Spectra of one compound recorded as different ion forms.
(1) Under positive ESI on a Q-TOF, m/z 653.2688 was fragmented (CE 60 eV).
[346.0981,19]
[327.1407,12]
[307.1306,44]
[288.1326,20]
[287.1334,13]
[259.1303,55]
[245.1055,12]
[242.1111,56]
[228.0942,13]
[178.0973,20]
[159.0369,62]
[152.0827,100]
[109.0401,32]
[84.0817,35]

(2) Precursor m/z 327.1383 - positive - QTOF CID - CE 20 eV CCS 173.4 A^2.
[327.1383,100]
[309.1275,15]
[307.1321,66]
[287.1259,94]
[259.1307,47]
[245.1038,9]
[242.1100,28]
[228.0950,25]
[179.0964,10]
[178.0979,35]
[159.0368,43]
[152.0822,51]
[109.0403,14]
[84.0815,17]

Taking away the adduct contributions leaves 326.1308 from 653.2688 as [2M+H]+, 326.1310 from 327.1383 as [M+H]+.
1. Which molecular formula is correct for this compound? C13H16F2N6O2
2. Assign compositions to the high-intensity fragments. from the [2M+H]+ precursor, 259.1303 C12H15N6O+, 178.0973 C9H12N3O+, 159.0369 C6H5F2N2O+, 109.0401 C5H5N2O+, 84.0817 C5H10N+
3. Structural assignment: Cc1cc(C(=O)N2CCCCC2c2nc(=O)[nH][nH]2)nn1C(F)F
